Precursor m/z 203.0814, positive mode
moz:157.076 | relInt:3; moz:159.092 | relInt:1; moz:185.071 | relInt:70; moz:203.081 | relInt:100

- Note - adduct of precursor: [M+H]+
- Formula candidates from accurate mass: C11H10N2O2 (-0.5 ppm), C8H14ClF3 (+2.5 ppm), C6H11ClN6 (+3.7 ppm)
- Formula: C11H10N2O2
- MS2 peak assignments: 185.071 C11H9N2O+, 157.076 C10H9N2+
- Which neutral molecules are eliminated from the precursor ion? H2O (water) to 185.071, CH2O2 (formic acid (or H2O + CO)) to 157.076
- Any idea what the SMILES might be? C(=O)(O)c1cccn1Cc1ccncc1
- Which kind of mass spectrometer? Orbitrap ID-X
- Which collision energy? 20% (normalized)
